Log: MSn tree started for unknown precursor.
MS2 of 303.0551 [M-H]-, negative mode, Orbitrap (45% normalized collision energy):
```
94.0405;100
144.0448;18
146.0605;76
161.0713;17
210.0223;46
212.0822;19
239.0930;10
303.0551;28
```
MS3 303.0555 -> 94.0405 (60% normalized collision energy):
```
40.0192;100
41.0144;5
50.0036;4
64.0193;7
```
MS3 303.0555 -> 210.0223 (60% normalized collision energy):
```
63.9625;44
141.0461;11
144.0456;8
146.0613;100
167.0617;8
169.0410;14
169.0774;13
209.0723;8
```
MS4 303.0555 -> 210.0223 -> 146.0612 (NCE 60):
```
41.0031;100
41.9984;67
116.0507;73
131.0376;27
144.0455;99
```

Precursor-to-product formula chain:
C13H11N4O3S- -(C9H7NO3S)-> C4H4N3-
C13H11N4O3S- -(C4H3N3)-> C9H8NO3S- -(O2S)-> C9H8NO-
Question: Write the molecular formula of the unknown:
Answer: C13H12N4O3S
Question: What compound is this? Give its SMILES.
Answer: c1ccnnc1NS(=O)(=O)c1ccc2c(c1)CCC(=O)N2
